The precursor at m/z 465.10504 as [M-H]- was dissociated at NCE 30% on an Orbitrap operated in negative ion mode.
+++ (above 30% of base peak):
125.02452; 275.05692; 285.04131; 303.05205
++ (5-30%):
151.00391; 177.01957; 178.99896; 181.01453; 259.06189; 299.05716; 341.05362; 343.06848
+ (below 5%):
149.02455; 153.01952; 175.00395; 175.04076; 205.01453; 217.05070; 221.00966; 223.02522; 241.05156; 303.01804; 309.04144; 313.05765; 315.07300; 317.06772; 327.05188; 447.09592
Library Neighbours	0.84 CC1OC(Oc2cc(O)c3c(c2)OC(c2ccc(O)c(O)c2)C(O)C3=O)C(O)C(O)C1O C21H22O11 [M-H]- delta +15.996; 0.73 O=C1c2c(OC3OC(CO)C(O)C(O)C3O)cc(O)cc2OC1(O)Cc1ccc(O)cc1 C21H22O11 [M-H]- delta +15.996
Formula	C21H22O12
Neutral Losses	C6H10O5 (an anhydrohexose) to 303.05205, C6H12O6 (a hexose) to 285.04131
Class	Phenylpropanoids and polyketides > Flavonoids
Groups	ketone, phenol, alcohol, glycoside, benzene ring
Name	Taxifolin 7-glucoside
Smiles	O=C1c2c(O)cc(OC3OC(CO)C(O)C(O)C3O)cc2OC(c2ccc(O)c(O)c2)C1O
Reported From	Rhododendron prunifolium, Rhododendron bakeri
